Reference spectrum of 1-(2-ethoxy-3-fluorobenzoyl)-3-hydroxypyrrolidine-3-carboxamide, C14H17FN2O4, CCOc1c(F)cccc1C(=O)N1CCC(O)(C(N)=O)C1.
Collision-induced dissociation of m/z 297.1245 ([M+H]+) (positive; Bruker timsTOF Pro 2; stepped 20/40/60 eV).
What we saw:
strong (>30%): 83.0292 139.0197 139.0560 167.0509
medium (5-30%): 91.0547 111.0245 149.0402 297.1246
